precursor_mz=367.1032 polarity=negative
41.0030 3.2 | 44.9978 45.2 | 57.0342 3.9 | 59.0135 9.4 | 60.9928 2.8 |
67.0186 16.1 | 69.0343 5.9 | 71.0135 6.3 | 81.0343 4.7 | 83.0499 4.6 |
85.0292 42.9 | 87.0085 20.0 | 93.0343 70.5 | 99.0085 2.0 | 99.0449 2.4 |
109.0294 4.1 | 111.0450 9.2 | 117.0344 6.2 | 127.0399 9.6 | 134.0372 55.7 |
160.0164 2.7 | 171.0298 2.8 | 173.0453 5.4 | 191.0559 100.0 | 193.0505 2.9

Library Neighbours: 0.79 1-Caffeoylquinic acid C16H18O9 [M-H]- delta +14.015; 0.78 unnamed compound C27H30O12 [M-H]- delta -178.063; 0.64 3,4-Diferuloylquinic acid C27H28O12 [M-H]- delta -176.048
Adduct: [M-H]-
Candidate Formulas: C17H20O9 (-0.7 ppm), C13H16F4N4O4 (-0.8 ppm), C11H19ClF2N8S (-1.4 ppm), C14H20F3N2O4P (-2.2 ppm), C11H16ClF3N8O (+4.6 ppm); 61 CHNOPSFCl formulas within 5 ppm
Formula: C17H20O9
Np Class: Shikimates and Phenylpropanoids; Phenylpropanoids (C6-C3)
Groups: carboxylic acid; ester; phenol; alcohol; methoxy; benzene ring
Smiles: COc1cc(C=CC(=O)OC2CC(O)(C(=O)O)CC(O)C2O)ccc1O
Instrument: Orbitrap ID-X
Collision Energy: NCE 60%
